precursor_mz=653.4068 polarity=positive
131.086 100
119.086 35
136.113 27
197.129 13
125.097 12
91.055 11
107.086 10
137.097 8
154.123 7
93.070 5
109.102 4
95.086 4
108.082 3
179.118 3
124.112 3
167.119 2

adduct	[2M+H]+
formula	C20H26N2O2
fragments	136.113 C9H14N+; 131.086 C10H11+; 119.086 C9H11+
groups	urea; benzene ring
smiles	Cc1cccc2c1CCC2NC(=O)NCC12CC1COC21CCC1
instrument	Bruker timsTOF Pro 2
collision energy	60 eV
ccs	264.1
